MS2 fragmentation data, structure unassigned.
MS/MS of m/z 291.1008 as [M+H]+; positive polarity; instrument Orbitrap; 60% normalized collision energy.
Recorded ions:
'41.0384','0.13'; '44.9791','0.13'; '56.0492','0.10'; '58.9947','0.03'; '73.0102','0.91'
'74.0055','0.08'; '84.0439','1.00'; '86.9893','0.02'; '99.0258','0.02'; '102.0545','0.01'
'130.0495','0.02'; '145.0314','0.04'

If [M+H]+ is correct, the neutral compound is 291.1008 - 1.0073 = 290.0935 Da.
Got 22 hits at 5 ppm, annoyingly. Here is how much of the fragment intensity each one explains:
C11H18N2O5S -0.4 ppm, 100%
C7H14F4N6S -0.5 ppm, 57%
C12H19FN2OS2 +4.3 ppm, 97%
Equal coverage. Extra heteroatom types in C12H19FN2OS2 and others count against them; C11H18N2O5S stands (-0.4 ppm, RDBE 4).
The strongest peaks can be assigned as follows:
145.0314 C6H9O2S+, loss of C5H10N2O3
84.0439 C4H6NO+, loss of C7H13NO4S
74.0055 C2H4NS+, loss of C9H15NO5
73.0102 C3H5S+, loss of C8H14N2O5
56.0492 C3H6N+, loss of C8H13NO5S
44.9791 CHS+, loss of C10H18N2O5
41.0384 C3H5+, loss of C8H14N2O5S
Parts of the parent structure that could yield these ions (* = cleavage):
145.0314 *C(CSCC=C)C(=O)O
73.0102 *SCC=C
56.0492 *CCC(*)N
The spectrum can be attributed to gamma-Glutamyl-S-allylcysteine, C11H18N2O5S, C=CCSCC(NC(=O)CCC(N)C(=O)O)C(=O)O.
What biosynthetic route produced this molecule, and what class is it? Amino acids and Peptides / Small peptides / Dipeptides
